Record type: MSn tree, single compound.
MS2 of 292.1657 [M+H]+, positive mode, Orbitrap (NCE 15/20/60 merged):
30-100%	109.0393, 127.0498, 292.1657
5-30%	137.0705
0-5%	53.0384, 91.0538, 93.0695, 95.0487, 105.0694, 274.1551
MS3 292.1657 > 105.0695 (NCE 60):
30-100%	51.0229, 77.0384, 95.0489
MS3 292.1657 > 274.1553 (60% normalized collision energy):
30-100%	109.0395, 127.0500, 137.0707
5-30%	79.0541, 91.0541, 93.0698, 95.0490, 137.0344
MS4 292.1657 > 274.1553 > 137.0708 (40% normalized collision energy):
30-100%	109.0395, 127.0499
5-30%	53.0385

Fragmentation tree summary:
C15H22N3O3+ -(C7H13N3O3)-> C8H9+
C15H22N3O3+ -(H2O)-> C15H20N3O2+ -(C8H11NO)-> C7H9N2O+
FORMULA	C15H21N3O3
SMILES	CCn1nc(C)cc1C(=O)N1CCC2(CC1)CC2C(=O)O
